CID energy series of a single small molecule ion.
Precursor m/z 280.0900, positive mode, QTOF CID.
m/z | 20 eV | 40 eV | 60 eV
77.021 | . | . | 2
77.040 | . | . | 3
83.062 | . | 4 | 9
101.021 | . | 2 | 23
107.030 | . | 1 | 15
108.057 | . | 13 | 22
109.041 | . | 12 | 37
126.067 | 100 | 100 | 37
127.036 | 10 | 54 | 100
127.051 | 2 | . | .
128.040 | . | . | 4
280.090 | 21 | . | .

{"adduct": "[M+H]+", "fragments": "127.036 C7H5F2+", "formula": "C13H11F2N3O2", "smiles": "Cc1cc(NC(=O)Cc2ccc(F)c(F)c2)nc(=O)[nH]1"}
